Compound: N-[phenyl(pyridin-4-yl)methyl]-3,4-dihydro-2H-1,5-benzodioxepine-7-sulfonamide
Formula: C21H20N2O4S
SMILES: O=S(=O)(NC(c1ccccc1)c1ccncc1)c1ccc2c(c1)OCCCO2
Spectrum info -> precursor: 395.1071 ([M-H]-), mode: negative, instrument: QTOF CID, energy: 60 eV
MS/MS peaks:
149.061, 1.000 | 78.036, 0.535 | 121.029, 0.310 | 108.022, 0.287 | 213.022, 0.220 | 102.035, 0.205 | 153.001, 0.185 | 166.062, 0.150 | 119.050, 0.134 | 123.008, 0.116 | 63.963, 0.115 | 109.029, 0.107 | 93.035, 0.107 | 148.054, 0.104 | 105.034, 0.101
